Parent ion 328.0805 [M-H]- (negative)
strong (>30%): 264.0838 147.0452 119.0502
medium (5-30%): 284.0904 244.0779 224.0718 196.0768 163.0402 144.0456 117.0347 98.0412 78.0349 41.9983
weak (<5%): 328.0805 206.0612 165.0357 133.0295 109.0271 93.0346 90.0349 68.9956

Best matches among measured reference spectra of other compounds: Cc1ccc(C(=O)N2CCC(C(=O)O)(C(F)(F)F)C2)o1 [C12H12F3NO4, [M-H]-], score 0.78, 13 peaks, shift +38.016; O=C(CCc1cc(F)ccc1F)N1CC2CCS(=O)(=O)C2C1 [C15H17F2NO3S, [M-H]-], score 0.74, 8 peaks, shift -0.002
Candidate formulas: C15H14F3NO4 (+0.9 ppm), C13H16F5NOS (+1.5 ppm), C11H21FNO5PS (+4.8 ppm); 35 CHNOPSFCl formulas within 5 ppm
Formula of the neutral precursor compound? C15H14F3NO4
Precursor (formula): C15H13F3NO4-
Fragment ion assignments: 264.0838 C14H12F2NO2-; 147.0452 C9H7O2-; 119.0502 C8H7O-
Do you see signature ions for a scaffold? 41.9983 = cyanate
Compound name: 1-(2,3-dihydro-1-benzofuran-3-carbonyl)-3-(trifluoromethyl)pyrrolidine-3-carboxylic acid
SMILES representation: O=C(C1COc2ccccc21)N1CCC(C(=O)O)(C(F)(F)F)C1
Instrument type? Orbitrap ID-X, MSn scans merged into one pseudo-MS2
Collision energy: stepped or merged NCE 15/20/40/60
